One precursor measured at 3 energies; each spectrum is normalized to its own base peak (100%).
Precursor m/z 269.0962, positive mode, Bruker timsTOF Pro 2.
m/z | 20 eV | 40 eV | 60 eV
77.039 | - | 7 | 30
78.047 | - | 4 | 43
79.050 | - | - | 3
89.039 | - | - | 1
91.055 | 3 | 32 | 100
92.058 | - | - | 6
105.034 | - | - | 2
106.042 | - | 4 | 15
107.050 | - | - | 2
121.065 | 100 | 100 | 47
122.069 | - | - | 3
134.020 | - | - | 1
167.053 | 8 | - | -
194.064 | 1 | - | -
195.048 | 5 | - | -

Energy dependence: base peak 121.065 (C8H9O+) at low CE -> 91.055 (C7H7+) at high CE.
Q: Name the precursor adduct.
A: [M+H]+
Q: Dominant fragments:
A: 121.065 C8H9O+, 106.042 C7H6O+, 91.055 C7H7+, 78.047 C6H6+, 77.039 C6H5+
Q: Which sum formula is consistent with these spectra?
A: C12H16N2O3S
Q: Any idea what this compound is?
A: 1-(2-{[(3-methoxyphenyl)methyl]sulfanyl}acetyl)-3-methylurea
Q: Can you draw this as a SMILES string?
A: CNC(=O)NC(=O)CSCc1cccc(OC)c1
